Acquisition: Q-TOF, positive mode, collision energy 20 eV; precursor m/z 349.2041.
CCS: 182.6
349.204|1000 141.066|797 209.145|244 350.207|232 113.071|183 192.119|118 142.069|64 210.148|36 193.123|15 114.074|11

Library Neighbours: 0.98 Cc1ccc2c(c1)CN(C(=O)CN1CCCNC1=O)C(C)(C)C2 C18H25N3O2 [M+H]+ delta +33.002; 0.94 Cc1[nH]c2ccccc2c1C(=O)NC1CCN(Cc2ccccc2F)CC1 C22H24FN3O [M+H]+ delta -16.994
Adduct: [M+H]+
Neutral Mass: 348.1962
Candidate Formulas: C13H28F4N4S (-0.7 ppm), C18H25FN4O2 (+1.9 ppm), C10H24N10O4 (-4.0 ppm), C18H28N4OS (-4.5 ppm); 35 CHNOPSFCl formulas within 10 ppm
Formula: C18H25FN4O2
Precursor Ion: C18H26FN4O2+
Smiles: c1(N2CCCC(NC(=O)CN3CCCNC3=O)C2)ccc(F)cc1C
